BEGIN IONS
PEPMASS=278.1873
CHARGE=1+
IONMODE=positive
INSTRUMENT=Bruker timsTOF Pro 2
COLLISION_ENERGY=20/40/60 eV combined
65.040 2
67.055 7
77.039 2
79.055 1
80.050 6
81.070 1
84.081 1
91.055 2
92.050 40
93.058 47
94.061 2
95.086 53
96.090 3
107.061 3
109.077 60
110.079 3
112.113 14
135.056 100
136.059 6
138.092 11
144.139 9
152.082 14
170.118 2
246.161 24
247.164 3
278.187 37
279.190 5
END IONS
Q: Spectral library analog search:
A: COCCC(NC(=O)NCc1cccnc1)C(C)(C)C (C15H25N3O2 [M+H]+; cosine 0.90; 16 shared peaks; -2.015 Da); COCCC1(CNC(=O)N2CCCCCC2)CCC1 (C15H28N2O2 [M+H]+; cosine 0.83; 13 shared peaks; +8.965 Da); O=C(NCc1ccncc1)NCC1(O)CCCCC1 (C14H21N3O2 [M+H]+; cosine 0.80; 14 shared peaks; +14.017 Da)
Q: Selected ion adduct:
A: [M+H]+
Q: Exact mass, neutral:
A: 277.1790
Q: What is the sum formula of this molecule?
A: C15H23N3O2
Q: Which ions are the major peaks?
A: 135.056 C7H7N2O+; 109.077 C6H9N2+; 95.086 C7H11+
Q: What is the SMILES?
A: COCCC1(CNC(=O)NCc2cccnc2)CCC1
Q: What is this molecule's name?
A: 3-{[1-(2-methoxyethyl)cyclobutyl]methyl}-1-[(pyridin-3-yl)methyl]urea
